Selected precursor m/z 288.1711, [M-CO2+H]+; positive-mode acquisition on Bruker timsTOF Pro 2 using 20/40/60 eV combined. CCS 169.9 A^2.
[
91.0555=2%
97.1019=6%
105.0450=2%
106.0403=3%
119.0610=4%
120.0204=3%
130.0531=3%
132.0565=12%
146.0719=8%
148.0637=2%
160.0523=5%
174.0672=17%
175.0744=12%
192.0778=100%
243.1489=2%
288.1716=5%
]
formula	C17H21N3O4
fragments	192.0778 C9H10N3O2+, 175.0744 C11H11O2+, 174.0672 C9H8N3O+, 160.0523 C8H6N3O+, 146.0719 C8H8N3+
groups	amide, methoxy, benzene ring
smiles	COCCC1(C(=O)Nc2ccc(OCc3noc(C)n3)cc2)CC1
